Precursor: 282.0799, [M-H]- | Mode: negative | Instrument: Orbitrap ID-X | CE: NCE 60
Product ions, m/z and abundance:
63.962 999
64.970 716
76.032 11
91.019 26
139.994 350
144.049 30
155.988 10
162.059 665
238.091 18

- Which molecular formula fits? C13H17NO4S
- SMILES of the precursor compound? O=C(O)c1ccc(S(=O)(=O)NC2CCCCC2)cc1
